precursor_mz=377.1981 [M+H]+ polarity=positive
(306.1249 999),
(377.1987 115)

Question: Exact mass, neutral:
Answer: 376.1899
Question: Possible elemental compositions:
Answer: C22H24N4O2 (+2.4 ppm), C21H29ClN2O2 (-2.5 ppm), C22H32OS2 (+3.6 ppm); 69 CHNOPSFCl formulas within 10 ppm
Question: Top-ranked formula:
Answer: C22H24N4O2
Question: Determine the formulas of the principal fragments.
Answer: 306.1249 C18H16N3O2+
Question: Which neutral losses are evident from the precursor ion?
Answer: C4H9N (pyrrolidine) to 306.1249
Question: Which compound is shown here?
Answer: 9-methyl-2-({[2-methyl-4-(pyrrolidine-1-carbonyl)phenyl]amino}methyl)-4H-pyrido[1,2-a]pyrimidin-4-one
Question: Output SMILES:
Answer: C(=O)(c1ccc(NCc2cc(=O)n3cccc(C)c3n2)c(C)c1)N1CCCC1
Question: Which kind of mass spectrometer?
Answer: Bruker timsTOF Pro 2
Question: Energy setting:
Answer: 20 eV
Question: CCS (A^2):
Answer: 197.6
